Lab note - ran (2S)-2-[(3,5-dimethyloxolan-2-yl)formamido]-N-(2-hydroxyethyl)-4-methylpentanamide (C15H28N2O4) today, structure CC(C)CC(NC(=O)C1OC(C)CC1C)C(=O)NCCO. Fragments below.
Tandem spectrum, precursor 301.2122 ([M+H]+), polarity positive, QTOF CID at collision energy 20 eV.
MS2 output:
- strong (above 30% of base peak): 86.097 [C5H12N+]; 212.165 [C12H22NO2+]
- medium (5-30%): 99.081 [C6H11O+]; 184.170 [C11H22NO+]; 240.160 [C13H22NO3+]
- weak (below 5%): 175.144 [C8H19N2O2+]; 283.201 [C15H27N2O3+]
Collision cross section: 247.2
